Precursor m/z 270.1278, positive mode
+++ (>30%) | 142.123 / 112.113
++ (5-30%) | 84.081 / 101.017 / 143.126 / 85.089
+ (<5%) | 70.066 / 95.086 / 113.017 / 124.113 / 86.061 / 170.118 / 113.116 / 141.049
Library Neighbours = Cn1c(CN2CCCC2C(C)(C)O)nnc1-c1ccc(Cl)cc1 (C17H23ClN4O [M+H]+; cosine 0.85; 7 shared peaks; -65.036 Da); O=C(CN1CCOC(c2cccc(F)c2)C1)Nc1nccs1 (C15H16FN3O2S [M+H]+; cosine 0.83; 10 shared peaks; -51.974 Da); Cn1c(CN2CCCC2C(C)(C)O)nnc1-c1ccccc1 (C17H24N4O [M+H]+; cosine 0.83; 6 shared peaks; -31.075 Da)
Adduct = [M+H]+
Formula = C12H19N3O2S
Fragments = 142.123 C8H16NO+, 112.113 C7H14N+, 101.017 C3H5N2S+, 85.089 C5H11N+, 84.081 C5H10N+
Smiles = CC1CN(CC(=O)Nc2nccs2)CC(C)(C)O1
Instrument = Bruker timsTOF Pro 2
Collision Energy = 40 eV
Ccs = 162.7
